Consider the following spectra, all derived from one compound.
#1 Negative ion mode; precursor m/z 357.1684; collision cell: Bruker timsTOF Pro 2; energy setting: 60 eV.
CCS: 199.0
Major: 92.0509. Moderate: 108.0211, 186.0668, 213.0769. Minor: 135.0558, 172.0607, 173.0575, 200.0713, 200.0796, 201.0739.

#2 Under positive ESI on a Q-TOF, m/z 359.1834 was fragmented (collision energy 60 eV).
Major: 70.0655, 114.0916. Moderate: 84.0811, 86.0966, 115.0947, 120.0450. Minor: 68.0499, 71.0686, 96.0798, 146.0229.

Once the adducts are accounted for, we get 358.1757 from 357.1684 as [M-H]-; 358.1761 from 359.1834 as [M+H]+.
formula: C17H22N6O3
fragments: from the [M+H]+ precursor, 120.0450 C7H6NO+; 114.0916 C6H12NO+; 86.0966 C5H12N+; 84.0811 C5H10N+; 70.0655 C4H8N+
smiles: NC(=O)Nc1ccc(C(=O)Nc2cnn(CCN3CCOCC3)c2)cc1
